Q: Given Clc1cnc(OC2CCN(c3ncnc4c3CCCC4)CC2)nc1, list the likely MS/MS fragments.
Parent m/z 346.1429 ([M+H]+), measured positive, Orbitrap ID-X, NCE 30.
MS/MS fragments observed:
# m/e	rel. int.	ion
162.1025	51	C9H12N3+
193.1447	23
216.1496	100	C13H18N3+
219.1241	3
346.1428	11	C17H21ClN5O+
